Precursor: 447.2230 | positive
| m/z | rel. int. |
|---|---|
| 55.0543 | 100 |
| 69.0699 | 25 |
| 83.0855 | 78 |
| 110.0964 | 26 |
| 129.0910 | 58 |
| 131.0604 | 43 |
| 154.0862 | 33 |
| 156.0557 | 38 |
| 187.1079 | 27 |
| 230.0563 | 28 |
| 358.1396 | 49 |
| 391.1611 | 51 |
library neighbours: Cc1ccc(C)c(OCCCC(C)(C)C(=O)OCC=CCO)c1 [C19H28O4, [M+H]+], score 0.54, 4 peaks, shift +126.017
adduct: [M+H]+
neutral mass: 446.2165
formula: C22H30N4O6
neutral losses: C4H8 (butene) to 391.1611
smiles: CC(C)(C)OC(=O)Nc1ccc(-c2cc(C(=O)NCCCCCCC(=O)NO)no2)cc1
instrument: Orbitrap ID-X, MSn scans merged into one pseudo-MS2
collision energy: NCE 15/20/40/60 merged
